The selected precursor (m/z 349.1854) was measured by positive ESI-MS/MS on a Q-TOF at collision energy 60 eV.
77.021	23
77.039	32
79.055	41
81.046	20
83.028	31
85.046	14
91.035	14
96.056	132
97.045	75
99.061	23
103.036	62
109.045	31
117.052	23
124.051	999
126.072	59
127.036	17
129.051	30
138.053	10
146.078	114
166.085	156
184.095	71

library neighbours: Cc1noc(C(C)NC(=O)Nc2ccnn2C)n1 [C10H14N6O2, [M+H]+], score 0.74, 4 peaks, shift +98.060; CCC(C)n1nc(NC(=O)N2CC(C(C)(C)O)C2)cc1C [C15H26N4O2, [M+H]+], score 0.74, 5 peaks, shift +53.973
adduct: [M+H]+
formula: C15H23F3N4O2
fragments: 146.078 C7H10F2N+; 124.051 C5H6N3O+; 96.056 C4H6N3+
smiles: C1(O)(C(F)(F)F)CCCN(C(=O)Nc2cc(C)n(C(C)C)n2)CC1
name: 4-hydroxy-N-[5-methyl-1-(propan-2-yl)-1H-pyrazol-3-yl]-4-(trifluoromethyl)azepane-1-carboxamide
